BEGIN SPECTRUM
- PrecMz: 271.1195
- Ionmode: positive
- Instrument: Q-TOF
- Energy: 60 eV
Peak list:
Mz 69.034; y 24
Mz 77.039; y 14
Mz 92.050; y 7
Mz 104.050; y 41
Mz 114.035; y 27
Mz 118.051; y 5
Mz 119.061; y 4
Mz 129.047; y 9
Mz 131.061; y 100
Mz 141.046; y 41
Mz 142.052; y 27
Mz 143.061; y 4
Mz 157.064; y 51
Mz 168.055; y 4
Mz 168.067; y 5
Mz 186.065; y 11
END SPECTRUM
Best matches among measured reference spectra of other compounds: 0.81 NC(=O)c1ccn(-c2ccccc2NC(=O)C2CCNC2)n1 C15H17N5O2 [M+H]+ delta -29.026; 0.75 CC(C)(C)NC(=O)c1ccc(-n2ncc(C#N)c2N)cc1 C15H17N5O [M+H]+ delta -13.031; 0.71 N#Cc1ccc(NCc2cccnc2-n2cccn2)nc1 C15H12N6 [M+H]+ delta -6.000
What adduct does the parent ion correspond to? [M+H]+
Which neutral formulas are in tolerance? C14H14N4O2 (+2.0 ppm), C14H22OS2 (+3.8 ppm), C11H18ClF3N2 (+4.3 ppm), C9H14F4N4O (+6.8 ppm); 21 CHNOPSFCl formulas within 10 ppm
MolecularFormula: C14H14N4O2
Substructure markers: 77.039 = phenyl
What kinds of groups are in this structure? amide; benzene ring; pyrazole
SMILES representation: NC(=O)c1ccn(-c2ccccc2NC(=O)C2CC2)n1
